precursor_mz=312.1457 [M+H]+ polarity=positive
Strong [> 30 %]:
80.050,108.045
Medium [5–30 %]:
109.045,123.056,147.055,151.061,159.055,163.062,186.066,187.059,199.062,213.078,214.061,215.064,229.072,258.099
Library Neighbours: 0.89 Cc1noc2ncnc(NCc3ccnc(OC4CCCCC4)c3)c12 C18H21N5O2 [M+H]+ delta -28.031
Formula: C16H17N5O2
Rdbe: 11
Groups: pyridine, pyrimidine
Smiles: Cc1noc2ncnc(NCc3ccnc(OCC4CC4)c3)c12
Instrument: Bruker timsTOF Pro 2
Collision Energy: 40 eV
Ccs: 177.4
